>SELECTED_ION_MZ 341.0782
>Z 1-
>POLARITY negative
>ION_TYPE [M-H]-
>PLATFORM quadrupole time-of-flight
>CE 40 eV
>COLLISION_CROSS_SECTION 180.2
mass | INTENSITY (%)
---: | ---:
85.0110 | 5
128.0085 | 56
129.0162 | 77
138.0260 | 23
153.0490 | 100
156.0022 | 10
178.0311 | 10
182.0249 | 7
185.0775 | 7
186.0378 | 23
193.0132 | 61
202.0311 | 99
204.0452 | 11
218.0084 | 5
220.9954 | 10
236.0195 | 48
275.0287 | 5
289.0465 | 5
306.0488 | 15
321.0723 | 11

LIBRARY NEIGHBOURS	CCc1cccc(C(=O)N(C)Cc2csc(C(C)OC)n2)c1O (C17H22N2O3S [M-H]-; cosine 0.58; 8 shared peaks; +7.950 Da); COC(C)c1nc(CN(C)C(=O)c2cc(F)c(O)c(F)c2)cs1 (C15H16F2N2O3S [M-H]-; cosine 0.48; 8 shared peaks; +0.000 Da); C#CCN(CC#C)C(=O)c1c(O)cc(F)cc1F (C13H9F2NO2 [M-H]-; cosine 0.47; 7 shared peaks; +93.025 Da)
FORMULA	C15H16F2N2O3S
PRECURSOR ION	C15H15F2N2O3S-
FRAGMENTS	306.0488 C14H11FN2O3S-; 153.0490 C7H9N2S-; 138.0260 C6H6N2S-; 129.0162 C6H3F2O-; 128.0085 C6H2F2O-
SMILES	COC(C)c1nc(CN(C)C(=O)c2c(O)cc(F)cc2F)cs1
NAME	2,4-difluoro-6-hydroxy-N-{[2-(1-methoxyethyl)-1,3-thiazol-4-yl]methyl}-N-methylbenzamide
